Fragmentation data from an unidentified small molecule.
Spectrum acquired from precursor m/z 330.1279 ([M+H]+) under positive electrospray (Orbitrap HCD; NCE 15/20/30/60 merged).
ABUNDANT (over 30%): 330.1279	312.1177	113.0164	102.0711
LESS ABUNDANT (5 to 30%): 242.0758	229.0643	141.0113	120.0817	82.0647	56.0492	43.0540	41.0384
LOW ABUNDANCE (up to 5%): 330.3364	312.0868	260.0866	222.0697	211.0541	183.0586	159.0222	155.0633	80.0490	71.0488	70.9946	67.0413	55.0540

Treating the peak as [M+H]+ leaves a neutral of 330.1279 - 1.0073 = 329.1206 Da.
Mass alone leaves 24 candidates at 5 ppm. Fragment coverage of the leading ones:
C13H22ClF2NO4 +0.2 ppm, 97%
C12H22F2NO5P +0.8 ppm, 89%
C14H20FN3O3S -1.0 ppm, 100%
C11H21F2N3O4S -4.4 ppm, 90%
Fragments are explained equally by C14H20FN3O3S and C13H22ClF2NO4; identified formula C14H20FN3O3S (-1.0 ppm, RDBE 6).
Main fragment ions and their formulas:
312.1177 C14H19FN3O2S+, loss of water (H2O)
242.0758 C10H13FN3OS+, loss of C4H8O2
141.0113 C5H5N2OS+, loss of C9H16FNO2
113.0164 C4H5N2S+, loss of C10H16FNO3
102.0711 C5H9FN+, loss of C9H12N2O3S
82.0647 C5H8N+, loss of C9H13FN2O3S
43.0540 C3H7+, loss of C11H14FN3O3S
Cleaved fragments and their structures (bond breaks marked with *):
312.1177 *CC1CC(F)CN1C(=O)Cc1csc(NC(=O)C(C)C)n1
242.0758 *CC1CC(F)CN1C(=O)Cc1csc(N*)n1
113.0164 *Cc1csc(N*)n1
102.0711 *CC1CC(F)CN1*
Result: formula C14H20FN3O3S, SMILES CC(C)C(=O)Nc1nc(CC(=O)N2CC(F)CC2CO)cs1
Stereo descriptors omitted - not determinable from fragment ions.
